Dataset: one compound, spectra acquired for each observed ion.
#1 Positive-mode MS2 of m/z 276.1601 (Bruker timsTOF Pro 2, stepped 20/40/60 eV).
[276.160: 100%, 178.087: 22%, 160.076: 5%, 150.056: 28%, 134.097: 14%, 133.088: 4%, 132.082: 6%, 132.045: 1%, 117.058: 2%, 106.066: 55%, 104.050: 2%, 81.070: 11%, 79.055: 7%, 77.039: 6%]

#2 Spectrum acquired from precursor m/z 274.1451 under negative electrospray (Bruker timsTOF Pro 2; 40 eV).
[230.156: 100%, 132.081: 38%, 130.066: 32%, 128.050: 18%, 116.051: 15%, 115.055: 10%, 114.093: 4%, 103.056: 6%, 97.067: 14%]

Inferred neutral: 275.1528 from 276.1601 as [M+H]+, 275.1524 from 274.1451 as [M-H]-
Question: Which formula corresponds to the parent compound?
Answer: C16H21NO3
Question: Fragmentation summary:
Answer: from the [M+H]+ precursor, 178.087 C10H12NO2+; 150.056 C8H8NO2+; 134.097 C9H12N+; 106.066 C7H8N+; 81.070 C6H9+
Question: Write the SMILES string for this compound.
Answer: CC(C)CCC(=O)N1CCCc2c(C(=O)O)cccc21
Question: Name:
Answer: 1-(4-methylpentanoyl)-1,2,3,4-tetrahydroquinoline-5-carboxylic acid
